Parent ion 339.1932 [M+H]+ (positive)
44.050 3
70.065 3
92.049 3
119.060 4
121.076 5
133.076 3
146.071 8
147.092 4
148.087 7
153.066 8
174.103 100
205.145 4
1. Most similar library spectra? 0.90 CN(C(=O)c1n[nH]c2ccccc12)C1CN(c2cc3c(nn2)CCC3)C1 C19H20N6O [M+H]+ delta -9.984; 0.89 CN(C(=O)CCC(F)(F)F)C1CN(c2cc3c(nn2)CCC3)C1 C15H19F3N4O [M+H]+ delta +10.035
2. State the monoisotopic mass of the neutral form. 338.1855
3. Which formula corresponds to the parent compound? C18H22N6O
4. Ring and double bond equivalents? 11
5. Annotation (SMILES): C1(N(C)C(=O)c2cc(C3CC3)[nH]n2)CN(c2cc3c(nn2)CCC3)C1
6. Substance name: N-(1-{5H,6H,7H-cyclopenta[c]pyridazin-3-yl}azetidin-3-yl)-3-cyclopropyl-N-methyl-1H-pyrazole-5-carboxamide
7. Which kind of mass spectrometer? Orbitrap ID-X
8. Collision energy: NCE 60%
